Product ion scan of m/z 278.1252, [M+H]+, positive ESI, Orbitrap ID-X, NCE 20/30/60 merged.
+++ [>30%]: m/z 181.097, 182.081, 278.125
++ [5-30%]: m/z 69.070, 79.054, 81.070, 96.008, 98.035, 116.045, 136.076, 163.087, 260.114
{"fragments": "260.114 C12H14N5O2+, 181.097 C9H13N2O2+, 163.087 C9H11N2O+, 136.076 C8H10NO+, 69.070 C5H9+", "neutral_losses": "H2O (water) to 260.114", "formula": "C12H15N5O3", "groups": "amide", "smiles": "O=C(NCc1nc(=O)[nH][nH]1)c1coc(C2CCCC2)n1"}
